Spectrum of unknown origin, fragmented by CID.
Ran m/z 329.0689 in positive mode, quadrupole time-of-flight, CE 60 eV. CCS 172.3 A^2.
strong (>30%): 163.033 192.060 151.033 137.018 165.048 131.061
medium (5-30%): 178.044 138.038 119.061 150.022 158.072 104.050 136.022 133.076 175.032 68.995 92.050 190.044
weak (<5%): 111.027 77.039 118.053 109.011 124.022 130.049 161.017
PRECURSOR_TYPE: [M+H]+
Monoisotopic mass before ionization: 328.0606
Which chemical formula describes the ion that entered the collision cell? C13H12F3N4OS+
Major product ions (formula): 175.032 C9H7N2S+; 165.048 C8H9N2S+; 163.033 C8H7N2S+; 161.017 C8H5N2S+; 151.033 C7H7N2S+; 68.995 CF3+
Which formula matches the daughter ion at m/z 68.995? CF3+
What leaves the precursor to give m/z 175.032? C4H5F3N2O
Formula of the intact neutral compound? C13H11F3N4OS
IHD? 9
Detected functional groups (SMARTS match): aniline nitrogen; thiophene; pyrimidine; trifluoromethyl
Propose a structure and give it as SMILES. Cc1sc2ncnc(NCc3cc(C(F)(F)F)on3)c2c1C
